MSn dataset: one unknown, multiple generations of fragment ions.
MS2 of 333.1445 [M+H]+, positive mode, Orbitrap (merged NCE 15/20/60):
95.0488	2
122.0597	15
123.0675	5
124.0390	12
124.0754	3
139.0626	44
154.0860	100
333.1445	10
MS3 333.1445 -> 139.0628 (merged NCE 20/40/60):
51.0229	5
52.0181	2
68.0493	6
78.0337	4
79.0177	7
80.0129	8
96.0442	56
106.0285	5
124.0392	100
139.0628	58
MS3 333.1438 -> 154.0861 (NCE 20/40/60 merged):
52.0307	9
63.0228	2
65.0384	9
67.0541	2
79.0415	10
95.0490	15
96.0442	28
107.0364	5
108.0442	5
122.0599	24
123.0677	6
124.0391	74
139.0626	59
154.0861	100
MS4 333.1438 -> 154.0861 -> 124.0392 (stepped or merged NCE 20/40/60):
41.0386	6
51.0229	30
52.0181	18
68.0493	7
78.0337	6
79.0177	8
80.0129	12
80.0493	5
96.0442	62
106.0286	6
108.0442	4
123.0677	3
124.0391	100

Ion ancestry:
C17H21N2O5+ -(C10H12NO3)-> C7H9NO2+
C17H21N2O5+ -(C9H9NO3)-> C8H12NO2+ -(C2H6)-> C6H6NO2+
Which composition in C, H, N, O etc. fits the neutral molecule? C17H20N2O5. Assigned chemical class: Benzene and substituted derivatives. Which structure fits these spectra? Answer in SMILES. COc1ccc(NC(=O)Nc2ccc(OC)cc2OC)c(OC)c1. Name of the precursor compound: 1,3-bis(2,4-dimethoxyphenyl)urea.
